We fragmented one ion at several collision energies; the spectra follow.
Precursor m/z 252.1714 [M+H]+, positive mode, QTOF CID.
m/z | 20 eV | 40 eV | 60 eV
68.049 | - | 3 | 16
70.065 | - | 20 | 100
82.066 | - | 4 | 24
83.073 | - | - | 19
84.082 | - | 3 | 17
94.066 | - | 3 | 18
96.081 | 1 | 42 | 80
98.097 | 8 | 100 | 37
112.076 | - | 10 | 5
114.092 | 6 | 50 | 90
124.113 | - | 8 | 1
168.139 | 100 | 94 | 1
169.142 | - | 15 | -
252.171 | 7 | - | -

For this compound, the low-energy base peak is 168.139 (C10H18NO+) and the high-energy base peak is 70.065 (C4H8N+).
FRAGMENTS: 168.139 C10H18NO+, 114.092 C6H12NO+, 98.097 C6H12N+, 96.081 C6H10N+, 94.066 C6H8N+, 84.082 C5H10N+, 83.073 C5H9N+, 82.066 C5H8N+
FORMULA: C13H21N3O2
SMILES: Cc1nc(C2CCCN2CCOCC2CC2)no1
NAME: 3-{1-[2-(cyclopropylmethoxy)ethyl]pyrrolidin-2-yl}-5-methyl-1,2,4-oxadiazole
